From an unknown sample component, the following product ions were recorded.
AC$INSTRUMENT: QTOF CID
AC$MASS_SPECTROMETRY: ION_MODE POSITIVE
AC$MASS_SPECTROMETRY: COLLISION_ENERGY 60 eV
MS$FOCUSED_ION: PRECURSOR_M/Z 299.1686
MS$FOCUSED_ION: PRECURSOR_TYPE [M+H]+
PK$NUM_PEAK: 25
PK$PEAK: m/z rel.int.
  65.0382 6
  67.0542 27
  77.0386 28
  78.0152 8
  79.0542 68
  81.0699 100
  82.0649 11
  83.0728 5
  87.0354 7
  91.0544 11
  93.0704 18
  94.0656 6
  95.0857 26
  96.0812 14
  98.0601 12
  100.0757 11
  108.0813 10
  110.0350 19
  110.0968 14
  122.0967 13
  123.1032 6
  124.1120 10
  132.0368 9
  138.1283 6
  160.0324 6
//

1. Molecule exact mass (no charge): 298.1605
2. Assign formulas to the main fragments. 81.0699 C6H9+, 79.0542 C6H7+, 77.0386 C6H5+
3. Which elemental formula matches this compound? C14H20F2N4O
4. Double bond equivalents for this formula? 6
5. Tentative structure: c1nn(C(F)F)cc1NC(=O)N1CCC(C)C2(CCC2)C1
